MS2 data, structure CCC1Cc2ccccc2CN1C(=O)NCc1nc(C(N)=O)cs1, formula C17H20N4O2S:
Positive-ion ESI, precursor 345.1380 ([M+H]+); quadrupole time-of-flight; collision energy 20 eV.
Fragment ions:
105.070   9
141.012   5
145.102   81
162.128   82
166.992   14
184.018   100
186.016   5
188.108   49
345.139   8
